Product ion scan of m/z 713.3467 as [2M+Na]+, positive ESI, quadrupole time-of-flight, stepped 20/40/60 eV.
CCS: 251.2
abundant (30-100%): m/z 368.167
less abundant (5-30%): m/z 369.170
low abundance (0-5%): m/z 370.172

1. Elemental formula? C15H22F3N5O
